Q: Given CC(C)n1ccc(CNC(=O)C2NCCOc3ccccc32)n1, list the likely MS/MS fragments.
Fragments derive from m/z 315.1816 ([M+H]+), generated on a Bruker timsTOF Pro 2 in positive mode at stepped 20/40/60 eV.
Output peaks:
148.0771:100, 315.1824:9, 123.0925:8, 81.0455:5, 131.0510:5, 91.0550:3, 121.0658:3, 103.0550:3, 120.0456:2
